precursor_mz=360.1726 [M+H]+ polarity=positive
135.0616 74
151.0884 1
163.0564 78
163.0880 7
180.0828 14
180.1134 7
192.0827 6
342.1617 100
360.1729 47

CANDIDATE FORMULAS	C19H22FN3O3 (+2.2 ppm), C14H31ClNO5P (+6.9 ppm), C12H27F2N5OS2 (+7.8 ppm), C16H24ClF2N5 (-9.8 ppm); 65 CHNOPSFCl formulas within 10 ppm
FORMULA	C19H22FN3O3
FRAGMENTS	342.1617 C19H21FN3O2+, 163.0564 C10H8FO+, 135.0616 C9H8F+
SMILES	Cc1noc(C2CC(O)C(CNC(=O)C3(c4ccccc4F)CC3)C2)n1
INSTRUMENT	Bruker timsTOF Pro 2
COLLISION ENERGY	20 eV
CCS	187.9
